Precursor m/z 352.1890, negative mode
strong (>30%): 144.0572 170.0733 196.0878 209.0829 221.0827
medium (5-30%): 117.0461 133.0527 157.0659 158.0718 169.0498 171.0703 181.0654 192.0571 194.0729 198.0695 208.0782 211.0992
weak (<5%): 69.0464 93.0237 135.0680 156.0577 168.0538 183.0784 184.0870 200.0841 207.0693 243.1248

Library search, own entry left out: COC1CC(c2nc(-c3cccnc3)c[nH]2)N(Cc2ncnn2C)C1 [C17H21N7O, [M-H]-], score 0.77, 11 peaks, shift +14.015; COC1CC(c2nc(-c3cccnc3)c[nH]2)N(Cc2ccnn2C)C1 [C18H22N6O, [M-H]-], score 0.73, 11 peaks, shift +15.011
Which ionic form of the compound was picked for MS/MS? [M-H]-
Q: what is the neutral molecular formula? C18H23N7O
What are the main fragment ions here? 184.0870 C11H10N3-, 169.0498 C9H5N4-, 158.0718 C9H8N3-, 117.0461 C7H5N2-, 69.0464 C3H5N2-
Which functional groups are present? methoxy; tertiary amine; pyridine; pyrrolidine; imidazole
Output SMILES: CCn1ncnc1CN1CC(OC)CC1c1nc(-c2cccnc2)c[nH]1
Common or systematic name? 3-{2-[(2S,4R)-1-[(1-ethyl-1H-1,2,4-triazol-5-yl)methyl]-4-methoxypyrrolidin-2-yl]-1H-imidazol-4-yl}pyridine
MS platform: Bruker timsTOF Pro 2
Collision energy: 60 eV
CCS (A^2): 195.9
